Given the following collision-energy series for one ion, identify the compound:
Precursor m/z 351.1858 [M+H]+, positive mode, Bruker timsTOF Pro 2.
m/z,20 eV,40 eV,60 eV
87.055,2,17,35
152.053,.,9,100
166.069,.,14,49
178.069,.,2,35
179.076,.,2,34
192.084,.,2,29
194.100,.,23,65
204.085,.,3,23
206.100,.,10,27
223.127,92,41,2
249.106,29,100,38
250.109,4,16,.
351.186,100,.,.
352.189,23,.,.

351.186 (C17H27N4O2S+) rules the low-energy spectrum, and 152.053 (C8H10NS+) rules the high-energy one.
1. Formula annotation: C17H26N4O2S
2. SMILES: CC(=O)NCCNC(=O)N1CCCC(c2nc3c(s2)CCCC3)C1
